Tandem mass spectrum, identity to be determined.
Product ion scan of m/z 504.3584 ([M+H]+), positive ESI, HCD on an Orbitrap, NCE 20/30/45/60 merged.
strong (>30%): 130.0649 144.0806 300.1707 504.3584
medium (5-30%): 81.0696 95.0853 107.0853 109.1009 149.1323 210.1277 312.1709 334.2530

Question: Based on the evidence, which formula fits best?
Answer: C32H45N3O2
Question: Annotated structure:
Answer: CC(C)CC1NC(=O)C2CC34CC5C6(C)CCCC(C)(C)C6CCC5(C)N(c5ccccc53)C4N2C1=O
